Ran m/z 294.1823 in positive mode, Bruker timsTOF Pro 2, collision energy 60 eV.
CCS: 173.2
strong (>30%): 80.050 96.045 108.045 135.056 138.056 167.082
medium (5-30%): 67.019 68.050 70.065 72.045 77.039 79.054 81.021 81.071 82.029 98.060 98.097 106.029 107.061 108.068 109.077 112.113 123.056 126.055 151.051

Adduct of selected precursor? [M+H]+. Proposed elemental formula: C15H23N3O3. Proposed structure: COC(=O)c1c(C)nn(CC(=O)N2CCCCC2C)c1C.
